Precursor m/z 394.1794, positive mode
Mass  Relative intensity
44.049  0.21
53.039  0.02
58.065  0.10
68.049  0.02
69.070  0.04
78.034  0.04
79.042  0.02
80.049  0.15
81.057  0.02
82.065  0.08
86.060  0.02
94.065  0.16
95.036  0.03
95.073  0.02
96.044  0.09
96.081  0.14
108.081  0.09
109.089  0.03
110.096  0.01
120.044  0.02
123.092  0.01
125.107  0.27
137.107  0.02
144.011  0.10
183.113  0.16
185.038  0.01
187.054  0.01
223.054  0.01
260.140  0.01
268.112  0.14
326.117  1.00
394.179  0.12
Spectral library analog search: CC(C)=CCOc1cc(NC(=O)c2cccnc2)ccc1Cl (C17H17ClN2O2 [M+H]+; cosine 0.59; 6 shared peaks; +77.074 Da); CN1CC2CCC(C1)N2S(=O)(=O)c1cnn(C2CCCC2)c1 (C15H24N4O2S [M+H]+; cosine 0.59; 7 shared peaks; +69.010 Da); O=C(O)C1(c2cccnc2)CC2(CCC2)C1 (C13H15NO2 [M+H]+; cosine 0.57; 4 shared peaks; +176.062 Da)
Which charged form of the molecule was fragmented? [M+H]+
Based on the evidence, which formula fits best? C19H27N3O4S
Determine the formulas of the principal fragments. 326.117 C14H20N3O4S+, 268.112 C12H18N3O2S+, 183.113 C9H15N2O2+, 125.107 C7H13N2+, 96.081 C6H10N+, 94.065 C6H8N+, 80.049 C5H6N+, 44.049 C2H6N+
Give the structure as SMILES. C1C2CN(C(=O)COC3CCCC3)CC2(C)CN1S(=O)(=O)c1cccnc1
Instrument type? Orbitrap ID-X
Which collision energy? NCE 15/20/60 merged
